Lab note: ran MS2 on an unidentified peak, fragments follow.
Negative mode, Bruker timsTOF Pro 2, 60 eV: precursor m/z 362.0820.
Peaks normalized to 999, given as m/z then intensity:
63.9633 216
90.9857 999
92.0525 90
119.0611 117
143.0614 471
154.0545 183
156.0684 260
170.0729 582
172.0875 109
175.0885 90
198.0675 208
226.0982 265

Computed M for [M-H]-: 362.0820 + 1.0073 = 363.0893
Only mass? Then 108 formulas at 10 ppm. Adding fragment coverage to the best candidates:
C16H17N3O5S +1.1 ppm, 100%
C12H24F2NO3PS2 -2.9 ppm, 97%
C12H21F3NO4PS +3.2 ppm, 97%
C16H17N3O5S was retained as the molecular formula: +1.1 ppm, RDBE 10, best fragment agreement.
Main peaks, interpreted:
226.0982 C13H12N3O-, loss of C3H4O4S
170.0729 C10H8N3-, loss of C6H8O5S
143.0614 C9H7N2-, loss of C7H9NO5S
90.9857 C2H3O2S-, loss of C14H13N3O3
63.9633 O2S-, loss of C16H16N3O3
Fragment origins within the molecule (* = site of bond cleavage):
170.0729 *NCc1cccc(-n2ccc(*)n2)c1
143.0614 *c1cccc(-n2ccc(*)n2)c1
Spectrum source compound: O=C(O)c1ccn(-c2cccc(CNC(=O)C3CCS(=O)(=O)C3)c2)n1, C16H17N3O5S.
